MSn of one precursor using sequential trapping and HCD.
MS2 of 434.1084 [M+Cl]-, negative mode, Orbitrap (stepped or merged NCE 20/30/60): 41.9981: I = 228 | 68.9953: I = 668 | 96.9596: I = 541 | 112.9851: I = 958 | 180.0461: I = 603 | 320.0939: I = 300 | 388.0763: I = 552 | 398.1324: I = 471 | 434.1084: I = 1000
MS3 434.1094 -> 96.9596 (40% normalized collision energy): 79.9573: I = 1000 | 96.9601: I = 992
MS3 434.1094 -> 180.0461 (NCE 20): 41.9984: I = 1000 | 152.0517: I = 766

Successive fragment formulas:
C21H19ClF2N3O3- -(C12H12ClFN2O)-> C9H7FNO2-
FORMULA	C21H19F2N3O3
SMILES	C(=O)(NCc1ccc(Oc2cccnc2)c(F)c1)NCC(O)c1ccc(F)cc1
